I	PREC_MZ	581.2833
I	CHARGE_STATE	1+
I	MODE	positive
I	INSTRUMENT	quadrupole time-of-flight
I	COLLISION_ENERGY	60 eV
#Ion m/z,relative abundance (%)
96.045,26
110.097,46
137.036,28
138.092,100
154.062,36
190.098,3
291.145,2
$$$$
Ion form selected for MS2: [2M+H]+. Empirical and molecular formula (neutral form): C14H18N4O3. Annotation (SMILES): COc1cnc(C(=O)NC2CC(=O)N(C3CC3C)C2)nc1.
